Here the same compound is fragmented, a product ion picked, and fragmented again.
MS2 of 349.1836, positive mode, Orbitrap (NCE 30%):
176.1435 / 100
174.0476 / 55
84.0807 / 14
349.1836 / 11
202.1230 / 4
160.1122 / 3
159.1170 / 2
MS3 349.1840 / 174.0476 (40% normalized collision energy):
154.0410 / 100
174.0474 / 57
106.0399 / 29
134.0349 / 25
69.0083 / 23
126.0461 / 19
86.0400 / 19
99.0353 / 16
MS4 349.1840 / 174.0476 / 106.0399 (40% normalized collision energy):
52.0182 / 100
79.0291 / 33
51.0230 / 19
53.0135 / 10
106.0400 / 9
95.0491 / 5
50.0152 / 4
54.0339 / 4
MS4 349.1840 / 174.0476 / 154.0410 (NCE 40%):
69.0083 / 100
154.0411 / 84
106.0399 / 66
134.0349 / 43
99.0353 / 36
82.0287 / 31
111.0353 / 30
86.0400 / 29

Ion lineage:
C18H23F2N4O+, minus C12H17N gives C6H6F2N3O+, minus CH2F2O gives C5H4N3+
C18H23F2N4O+, minus C12H17N gives C6H6F2N3O+, minus FH gives C6H5FN3O+
1. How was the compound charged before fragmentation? [M+H]+
2. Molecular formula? C18H22F2N4O
3. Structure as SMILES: Cc1ccccc1C1CCN(C(=O)Nc2ccn(CC(F)F)n2)CC1
